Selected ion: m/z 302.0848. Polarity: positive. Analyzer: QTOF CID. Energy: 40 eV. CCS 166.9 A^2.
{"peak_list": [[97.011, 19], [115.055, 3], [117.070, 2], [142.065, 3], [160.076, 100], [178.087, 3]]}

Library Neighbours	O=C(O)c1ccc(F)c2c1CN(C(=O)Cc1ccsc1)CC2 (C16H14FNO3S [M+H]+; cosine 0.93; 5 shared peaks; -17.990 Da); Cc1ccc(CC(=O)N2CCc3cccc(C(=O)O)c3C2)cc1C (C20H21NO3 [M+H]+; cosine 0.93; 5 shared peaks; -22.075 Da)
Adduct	[M+H]+
Formula	C16H15NO3S
Name	2-[2-(thiophen-3-yl)acetyl]-1,2,3,4-tetrahydroisoquinoline-8-carboxylic acid
Smiles	O=C(O)c1cccc2c1CN(C(=O)Cc1ccsc1)CC2
